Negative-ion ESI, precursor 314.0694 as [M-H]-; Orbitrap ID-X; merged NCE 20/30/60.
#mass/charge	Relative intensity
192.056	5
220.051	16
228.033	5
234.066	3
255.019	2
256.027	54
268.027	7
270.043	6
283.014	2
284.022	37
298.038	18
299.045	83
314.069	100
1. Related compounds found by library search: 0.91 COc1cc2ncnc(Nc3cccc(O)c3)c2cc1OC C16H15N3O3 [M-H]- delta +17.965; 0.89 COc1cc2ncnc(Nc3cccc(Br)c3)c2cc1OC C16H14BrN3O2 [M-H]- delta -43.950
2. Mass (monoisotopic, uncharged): 315.0775
3. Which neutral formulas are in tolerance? C13H18Cl2F3N (-0.5 ppm), C7H15F5N3O3P (-1.4 ppm), C16H14ClN3O2 (-2.5 ppm), C17H17NOS2 (+4.8 ppm); 27 CHNOPSFCl formulas within 5 ppm
4. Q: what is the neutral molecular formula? C16H14ClN3O2
5. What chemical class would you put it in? Organoheterocyclic compounds > Diazanaphthalenes > Benzodiazines
6. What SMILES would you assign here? COc1cc2ncnc(Nc3cccc(Cl)c3)c2cc1OC
7. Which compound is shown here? Tyrphostin
